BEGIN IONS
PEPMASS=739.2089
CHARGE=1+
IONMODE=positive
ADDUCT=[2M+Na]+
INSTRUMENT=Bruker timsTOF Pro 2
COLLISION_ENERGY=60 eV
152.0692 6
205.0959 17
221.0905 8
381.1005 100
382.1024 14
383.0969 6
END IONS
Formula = C16H20ClFN2O4
Smiles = CNC(=O)C1(COC)CCCN1C(=O)COc1ccc(Cl)c(F)c1
